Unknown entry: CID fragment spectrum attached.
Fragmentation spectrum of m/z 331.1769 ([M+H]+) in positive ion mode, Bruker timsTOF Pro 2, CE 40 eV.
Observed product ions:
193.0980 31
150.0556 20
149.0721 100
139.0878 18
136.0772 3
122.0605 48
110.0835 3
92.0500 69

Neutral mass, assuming [M+H]+: 331.1769 - 1.0073 = 330.1696 Da.
Within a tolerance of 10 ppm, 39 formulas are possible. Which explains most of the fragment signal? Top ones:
C10H22N10OS -0.8 ppm, 100%
C17H22N4O3 +1.3 ppm, 100%
C14H23FN4O4 -2.2 ppm, 100%
C13H18N10O +9.4 ppm, 100%
Both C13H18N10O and C17H22N4O3 rationalize the MS/MS pattern to the same extent, and the correct formula is C17H22N4O3 (+1.3 ppm, RDBE 9).
Working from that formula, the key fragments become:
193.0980 C10H13N2O2+, loss of C7H10N2O
150.0556 C8H8NO2+, loss of C9H15N3O
149.0721 C8H9N2O+, loss of C9H14N2O2
139.0878 C7H11N2O+, loss of C10H12N2O2
122.0605 C7H8NO+, loss of C10H15N3O2
110.0835 C6H10N2+, loss of C11H13N2O3
92.0500 C6H6N+, loss of C11H17N3O3
Answer: C17H22N4O3, C1COCC(c2c(C)n[nH]c2C)N1C(=O)c1ncc(C)cc1OC
